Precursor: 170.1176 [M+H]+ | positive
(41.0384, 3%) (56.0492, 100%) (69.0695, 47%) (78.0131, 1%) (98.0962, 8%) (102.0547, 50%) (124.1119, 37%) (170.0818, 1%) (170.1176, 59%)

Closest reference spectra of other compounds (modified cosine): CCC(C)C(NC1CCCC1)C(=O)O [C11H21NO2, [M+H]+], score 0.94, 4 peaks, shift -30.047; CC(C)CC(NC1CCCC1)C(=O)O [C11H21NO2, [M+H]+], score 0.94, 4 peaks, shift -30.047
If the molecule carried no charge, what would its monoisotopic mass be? 169.1103
From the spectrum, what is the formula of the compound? C9H15NO2
Which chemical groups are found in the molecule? carboxylic acid, tertiary amine
Structure, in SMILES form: C1CC(C(=O)O)N1C1CCCC1
MS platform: Orbitrap ID-X
Energy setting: NCE 30
